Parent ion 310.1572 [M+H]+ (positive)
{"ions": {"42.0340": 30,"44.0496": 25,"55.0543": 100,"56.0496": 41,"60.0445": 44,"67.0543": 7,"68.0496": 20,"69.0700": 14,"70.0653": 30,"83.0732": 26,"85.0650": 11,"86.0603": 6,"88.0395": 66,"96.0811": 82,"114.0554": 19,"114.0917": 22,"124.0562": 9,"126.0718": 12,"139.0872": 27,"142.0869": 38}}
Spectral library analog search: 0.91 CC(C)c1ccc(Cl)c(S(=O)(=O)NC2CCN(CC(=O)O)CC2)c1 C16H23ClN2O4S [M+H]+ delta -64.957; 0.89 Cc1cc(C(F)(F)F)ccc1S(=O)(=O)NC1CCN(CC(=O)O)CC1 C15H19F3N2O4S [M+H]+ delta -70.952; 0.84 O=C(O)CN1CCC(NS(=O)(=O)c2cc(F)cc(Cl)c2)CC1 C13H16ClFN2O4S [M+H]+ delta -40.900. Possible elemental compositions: C14H25ClFNO3 (-2.5 ppm), C15H20FN3O3 (+3.4 ppm), C15H23N3O2S (-3.8 ppm), C12H25Cl2N5 (+4.0 ppm); 13 CHNOPSFCl formulas within 5 ppm. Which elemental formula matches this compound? C15H20FN3O3. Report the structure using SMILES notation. Cc1cc(F)cc(NC(=O)NC2CCN(CC(=O)O)CC2)c1. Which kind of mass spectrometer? Orbitrap ID-X. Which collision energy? NCE 60%.
